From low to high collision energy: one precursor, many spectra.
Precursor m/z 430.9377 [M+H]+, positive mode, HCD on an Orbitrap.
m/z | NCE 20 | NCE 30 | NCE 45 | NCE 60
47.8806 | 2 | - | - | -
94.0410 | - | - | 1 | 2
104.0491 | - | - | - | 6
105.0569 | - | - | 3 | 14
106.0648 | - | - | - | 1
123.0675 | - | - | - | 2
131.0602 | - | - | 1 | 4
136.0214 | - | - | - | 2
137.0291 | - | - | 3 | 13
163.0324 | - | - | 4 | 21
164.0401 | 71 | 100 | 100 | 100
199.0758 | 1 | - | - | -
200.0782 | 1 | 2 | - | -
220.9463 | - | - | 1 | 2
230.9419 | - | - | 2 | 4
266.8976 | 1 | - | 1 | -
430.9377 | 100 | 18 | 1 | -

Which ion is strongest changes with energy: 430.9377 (C14H12IN2O2S2+) at the low end, 164.0401 (C8H8N2S+) at the high end.
1. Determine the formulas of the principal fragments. 164.0401 C8H8N2S+, 163.0324 C8H7N2S+
2. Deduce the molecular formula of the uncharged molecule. C14H11IN2O2S2
3. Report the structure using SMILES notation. Cc1cccc2sc(NS(=O)(=O)c3ccc(I)cc3)nc12
